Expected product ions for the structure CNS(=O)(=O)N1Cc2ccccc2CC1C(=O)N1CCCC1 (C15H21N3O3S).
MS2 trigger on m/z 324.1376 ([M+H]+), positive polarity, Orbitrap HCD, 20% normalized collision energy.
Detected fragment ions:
> 30 %: 231.1494,132.0808,293.0959. 5–30 %: 72.0807. ≤ 5 %: 265.1009.
